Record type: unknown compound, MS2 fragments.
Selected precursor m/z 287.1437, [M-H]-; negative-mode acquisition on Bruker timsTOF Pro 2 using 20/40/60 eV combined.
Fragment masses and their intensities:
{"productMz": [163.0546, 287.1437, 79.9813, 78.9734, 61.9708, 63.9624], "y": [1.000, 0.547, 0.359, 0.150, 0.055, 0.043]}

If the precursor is [M-H]-, then M = 287.1437 + 1.0073 = 288.1510 Da.
Tolerance 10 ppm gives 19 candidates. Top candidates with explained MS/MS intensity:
C13H24N2O3S +0.7 ppm, 100%
C13H21F5O -1.0 ppm, 62%
C21H20O -1.5 ppm, 62%
C9H23F2N4O2P -5.9 ppm, 66%
m/z 63.9624: O2S- (C13H24N2O3S); unassigned (C9H23F2N4O2P).
C13H24N2O3S explains the most fragment signal, so it is taken as the formula (+0.7 ppm, 3 rings plus double bonds).
Explained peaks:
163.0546 C5H11N2O2S-, loss of C8H12O
79.9813 H2NO2S-, loss of C13H21NO
78.9734 HNO2S-, loss of C13H22NO
63.9624 O2S-, loss of C13H23N2O
61.9708 NOS-, loss of C13H23NO2
Fragment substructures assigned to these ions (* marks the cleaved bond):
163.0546 *N1CCCC(S(N)(=O)=O)C1
79.9813 *S(N)(=O)=O
78.9734 *S(N)(=O)=O
Answer: 1-(3-cyclopropyl-3-methylbutanoyl)piperidine-3-sulfonamide; C13H24N2O3S; CC(C)(CC(=O)N1CCCC(S(N)(=O)=O)C1)C1CC1
